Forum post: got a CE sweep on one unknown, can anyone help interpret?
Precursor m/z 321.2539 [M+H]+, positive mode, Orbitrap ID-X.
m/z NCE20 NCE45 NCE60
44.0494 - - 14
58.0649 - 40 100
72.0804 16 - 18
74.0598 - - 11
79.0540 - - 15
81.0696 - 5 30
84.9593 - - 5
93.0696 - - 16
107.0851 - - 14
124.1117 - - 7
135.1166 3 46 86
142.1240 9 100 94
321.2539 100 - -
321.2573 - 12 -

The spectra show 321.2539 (C19H33N2O2+) as the strongest signal at low energy, with 58.0649 (C3H8N+) taking its place at high energy.
FRAGMENTS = 135.1166 C10H15+, 107.0851 C8H11+, 93.0696 C7H9+, 81.0696 C6H9+, 79.0540 C6H7+, 74.0598 C3H8NO+, 72.0804 C4H10N+, 58.0649 C3H8N+
FORMULA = C19H32N2O2
SMILES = CN(CC(=O)NC12CC3CC(CC(C3)C1)C2)CC1CCCC1O
